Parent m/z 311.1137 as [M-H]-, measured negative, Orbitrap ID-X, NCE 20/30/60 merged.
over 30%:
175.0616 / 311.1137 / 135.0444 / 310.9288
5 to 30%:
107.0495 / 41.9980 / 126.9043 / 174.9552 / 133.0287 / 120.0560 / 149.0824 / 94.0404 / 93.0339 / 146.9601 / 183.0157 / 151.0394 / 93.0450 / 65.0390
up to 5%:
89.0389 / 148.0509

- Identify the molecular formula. C16H16N4O3
- Enter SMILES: O=C(Cc1ccc2c(c1)OCO2)N1CC(Nc2ccncn2)C1
